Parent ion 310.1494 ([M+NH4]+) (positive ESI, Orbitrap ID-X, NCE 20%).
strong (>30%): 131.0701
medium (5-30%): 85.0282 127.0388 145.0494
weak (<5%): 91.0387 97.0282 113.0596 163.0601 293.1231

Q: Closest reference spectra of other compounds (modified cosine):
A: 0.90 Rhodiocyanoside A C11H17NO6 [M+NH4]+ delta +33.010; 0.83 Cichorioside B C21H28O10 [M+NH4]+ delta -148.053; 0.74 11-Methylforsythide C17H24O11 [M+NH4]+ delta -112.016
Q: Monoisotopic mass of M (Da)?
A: 292.1158
Q: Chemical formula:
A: C12H20O8
Q: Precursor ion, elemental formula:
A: C12H24NO8+
Q: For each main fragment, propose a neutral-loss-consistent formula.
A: 145.0494 C6H9O4+, 131.0701 C6H11O3+, 85.0282 C4H5O2+
Q: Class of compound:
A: Lipids and lipid-like molecules > Fatty Acyls > Fatty acyl glycosides
Q: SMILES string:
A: O1C(CO)C(O)C(O)C(O)C1OC1C(=O)OCC1(C)C
Q: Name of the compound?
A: Pantoyl lactone glucoside
Q: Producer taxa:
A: Lygodium japonicum
